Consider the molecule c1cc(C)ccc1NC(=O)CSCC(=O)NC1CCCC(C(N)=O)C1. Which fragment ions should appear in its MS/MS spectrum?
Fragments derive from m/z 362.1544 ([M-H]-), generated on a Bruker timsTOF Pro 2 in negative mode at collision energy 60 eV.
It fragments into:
>30%: 106.066 [C7H8N-], 124.077 [C7H10NO-]. 5-30%: 72.975 [C2HOS-], 96.009, 144.045, 145.053. <5%: 104.049 [C7H6N-], 148.077 [C9H10NO-], 150.038 [C8H8NS-], 170.063 [C8H12NOS-].
Ion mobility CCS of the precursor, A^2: 185.0
